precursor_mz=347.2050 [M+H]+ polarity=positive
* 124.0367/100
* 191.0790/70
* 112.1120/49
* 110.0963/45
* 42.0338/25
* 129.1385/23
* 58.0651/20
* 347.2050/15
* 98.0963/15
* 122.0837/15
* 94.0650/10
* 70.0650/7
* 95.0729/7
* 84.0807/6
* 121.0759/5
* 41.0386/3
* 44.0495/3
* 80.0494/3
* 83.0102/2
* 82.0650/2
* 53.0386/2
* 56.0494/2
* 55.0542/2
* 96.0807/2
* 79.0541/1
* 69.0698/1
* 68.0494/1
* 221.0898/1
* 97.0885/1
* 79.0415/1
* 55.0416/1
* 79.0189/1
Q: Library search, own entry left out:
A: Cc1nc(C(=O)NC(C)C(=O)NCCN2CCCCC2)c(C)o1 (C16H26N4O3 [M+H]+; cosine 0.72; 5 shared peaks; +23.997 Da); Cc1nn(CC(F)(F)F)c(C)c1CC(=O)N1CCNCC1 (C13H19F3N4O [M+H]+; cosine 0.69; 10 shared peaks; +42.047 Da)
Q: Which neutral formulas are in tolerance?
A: C16H25F3N4O (-0.9 ppm), C19H24F2N4 (+2.4 ppm), C18H29ClF2N2 (-2.9 ppm), C11H23FN10O2 (-3.5 ppm); 15 CHNOPSFCl formulas within 5 ppm
Q: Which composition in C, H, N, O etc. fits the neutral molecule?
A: C16H25F3N4O
Q: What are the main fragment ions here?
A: 191.0790 C8H10F3N2+, 112.1120 C7H14N+, 110.0963 C7H12N+
Q: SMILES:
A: Cc1nn(CC(F)(F)F)c(C)c1CC(=O)NCC1CCCN(C)C1
Q: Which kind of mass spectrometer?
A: Orbitrap ID-X, MSn scans merged into one pseudo-MS2
Q: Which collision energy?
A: NCE 20/40/45/60 merged
